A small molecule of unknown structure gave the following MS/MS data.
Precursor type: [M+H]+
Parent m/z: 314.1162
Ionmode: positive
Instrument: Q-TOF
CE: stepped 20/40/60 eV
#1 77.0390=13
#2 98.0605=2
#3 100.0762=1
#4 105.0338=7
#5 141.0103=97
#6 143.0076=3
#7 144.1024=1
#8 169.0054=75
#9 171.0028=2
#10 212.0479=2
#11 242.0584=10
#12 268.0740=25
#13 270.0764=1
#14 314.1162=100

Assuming [M+H]+, subtracting the adduct gives 314.1162 - 1.0073 = 313.1089 Da for the neutral.
Accurate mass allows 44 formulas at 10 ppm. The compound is C15H20ClNO4 (+2.7 ppm, 6 rings plus double bonds).
Annotated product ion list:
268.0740 C13H15ClNO3+, loss of ethanol (C2H6O)
242.0584 C11H13ClNO3+, loss of C4H8O
169.0054 C8H6ClO2+, loss of C7H15NO2
141.0103 C7H6ClO+, loss of C8H15NO3
77.0390 C6H5+, loss of C9H16ClNO4; phenyl
Annotated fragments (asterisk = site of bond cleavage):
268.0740 *CC1CN(Cc2ccc(C(=O)O)c(Cl)c2)CCO1
242.0584 *CN(CCO*)Cc1ccc(C(=O)O)c(Cl)c1
169.0054 *Cc1ccc(C(=O)O)c(Cl)c1
141.0103 *C(=O)c1ccc(*)cc1Cl
The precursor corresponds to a C15H20ClNO4 species with structure CCOCC1CN(Cc2ccc(C(=O)O)c(Cl)c2)CCO1.
